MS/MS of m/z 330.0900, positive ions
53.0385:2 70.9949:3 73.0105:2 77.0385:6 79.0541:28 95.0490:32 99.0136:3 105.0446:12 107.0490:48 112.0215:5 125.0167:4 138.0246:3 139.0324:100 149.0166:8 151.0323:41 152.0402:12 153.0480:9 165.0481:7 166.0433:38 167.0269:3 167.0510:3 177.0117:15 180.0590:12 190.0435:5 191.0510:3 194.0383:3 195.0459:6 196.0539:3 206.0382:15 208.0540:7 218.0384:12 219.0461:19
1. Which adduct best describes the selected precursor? [M+H]+
2. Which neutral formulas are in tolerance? C14H17FNO5P (-0.3 ppm), C14H17F2N3S2 (-1.4 ppm), C16H15N3O3S (-2.1 ppm); 37 CHNOPSFCl formulas within 5 ppm
3. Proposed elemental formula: C16H15N3O3S
4. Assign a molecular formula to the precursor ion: C16H16N3O3S+
5. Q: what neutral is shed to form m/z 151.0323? C9H9NO3
6. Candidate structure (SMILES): Cc1nc2scc(C)n2c(=O)c1NC(=O)COc1ccccc1
7. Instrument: Orbitrap ID-X
8. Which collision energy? 60% (normalized)
